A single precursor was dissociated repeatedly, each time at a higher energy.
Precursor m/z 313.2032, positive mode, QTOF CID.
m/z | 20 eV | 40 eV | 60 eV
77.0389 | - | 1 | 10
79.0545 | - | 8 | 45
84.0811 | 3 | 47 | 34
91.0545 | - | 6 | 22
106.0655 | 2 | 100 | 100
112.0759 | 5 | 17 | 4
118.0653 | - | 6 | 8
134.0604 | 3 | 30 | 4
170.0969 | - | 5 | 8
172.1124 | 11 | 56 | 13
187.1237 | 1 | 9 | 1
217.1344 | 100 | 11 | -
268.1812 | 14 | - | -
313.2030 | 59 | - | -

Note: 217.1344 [C13H17N2O+] is the top peak at low CE, replaced by 106.0655 [C7H8N+] once the energy is high.
1. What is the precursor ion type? [M+H]+
2. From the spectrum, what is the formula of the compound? C18H24N4O
3. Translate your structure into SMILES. Cc1cc(C)n(CC2CCCN2C(C(N)=O)c2ccccc2)n1
